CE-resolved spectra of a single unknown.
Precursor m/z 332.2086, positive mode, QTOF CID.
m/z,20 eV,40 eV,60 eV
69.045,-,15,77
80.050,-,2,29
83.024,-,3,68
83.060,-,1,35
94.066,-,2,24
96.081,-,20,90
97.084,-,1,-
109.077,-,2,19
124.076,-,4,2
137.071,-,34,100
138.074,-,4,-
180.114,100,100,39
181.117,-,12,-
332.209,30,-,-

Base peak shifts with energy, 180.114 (C9H14N3O+) first, then 137.071 (C7H9N2O+) at the top of the ramp.
Name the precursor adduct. [M+H]+. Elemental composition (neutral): C17H25N5O2. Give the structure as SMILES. Cc1noc(C2CCN(CC3CCOC3c3ccnn3C)CC2)n1.
